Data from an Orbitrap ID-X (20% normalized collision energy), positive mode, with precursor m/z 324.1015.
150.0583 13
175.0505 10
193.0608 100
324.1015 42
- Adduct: [M+H]+
- Deduce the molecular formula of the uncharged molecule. C14H17N3O4S
- Fragmentation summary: 175.0505 C9H7N2O2+; 150.0583 C5H12NO2S+
- Structure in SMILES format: Cc1ccc(-c2cc(C(=O)N3CCC(S(C)(=O)=O)C3)n[nH]2)o1
